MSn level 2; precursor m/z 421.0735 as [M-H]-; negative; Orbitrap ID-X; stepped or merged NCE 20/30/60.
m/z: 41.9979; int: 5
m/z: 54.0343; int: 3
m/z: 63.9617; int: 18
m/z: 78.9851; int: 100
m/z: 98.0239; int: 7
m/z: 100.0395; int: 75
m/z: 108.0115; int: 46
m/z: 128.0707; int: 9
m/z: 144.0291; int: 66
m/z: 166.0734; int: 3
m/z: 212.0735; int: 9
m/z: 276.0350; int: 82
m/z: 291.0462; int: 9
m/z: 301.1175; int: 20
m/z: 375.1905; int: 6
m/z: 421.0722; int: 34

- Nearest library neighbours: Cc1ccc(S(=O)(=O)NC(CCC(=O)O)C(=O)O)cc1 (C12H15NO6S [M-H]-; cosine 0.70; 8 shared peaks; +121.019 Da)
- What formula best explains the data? C15H22N2O8S2
- Precursor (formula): C15H21N2O8S2-
- Which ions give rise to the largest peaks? 291.0462 C10H15N2O4S2-, 212.0735 C10H14NO2S-, 144.0291 C5H6NO4-, 108.0115 C2H6NO2S-, 100.0395 C4H6NO2-, 98.0239 C4H4NO2-, 78.9851 CH3O2S-, 63.9617 O2S-
- Note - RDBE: 6
- List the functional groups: carboxylic acid, aniline nitrogen, sulfonamide, benzene ring
- Connectivity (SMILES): Cc1ccc(S(=O)(=O)NC(CCC(=O)O)C(=O)O)c(C)c1N(C)S(C)(=O)=O
